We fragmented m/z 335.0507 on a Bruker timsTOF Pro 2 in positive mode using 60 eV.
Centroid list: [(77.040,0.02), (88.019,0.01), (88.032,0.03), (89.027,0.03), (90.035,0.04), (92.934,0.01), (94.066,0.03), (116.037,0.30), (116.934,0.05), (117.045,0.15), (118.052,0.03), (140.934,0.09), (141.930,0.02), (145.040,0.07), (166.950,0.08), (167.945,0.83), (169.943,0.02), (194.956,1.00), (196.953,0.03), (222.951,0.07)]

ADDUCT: [M+H]+
PRECURSOR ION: C14H16BrN4O+
FORMULA: C14H15BrN4O
SMILES: NC12CCC1CN(C(=O)c1cccn3ncc(Br)c13)C2
